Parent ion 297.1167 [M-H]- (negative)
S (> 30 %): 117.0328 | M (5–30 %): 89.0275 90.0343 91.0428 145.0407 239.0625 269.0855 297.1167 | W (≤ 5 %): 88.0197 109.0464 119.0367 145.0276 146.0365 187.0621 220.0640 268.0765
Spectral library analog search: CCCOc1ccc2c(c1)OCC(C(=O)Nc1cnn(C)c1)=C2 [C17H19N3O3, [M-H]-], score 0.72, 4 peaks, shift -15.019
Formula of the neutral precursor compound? C16H15FN4O
Give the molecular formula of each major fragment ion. 269.0855 C14H10FN4O-
Compound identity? N-ethyl-N-[(3-fluorophenyl)methyl]-1H-1,2,3-benzotriazole-7-carboxamide
Proposed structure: CCN(Cc1cccc(F)c1)C(=O)c1cccc2nn[nH]c12
Instrument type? Bruker timsTOF Pro 2
Energy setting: 40 eV
Collision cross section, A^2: 169.7
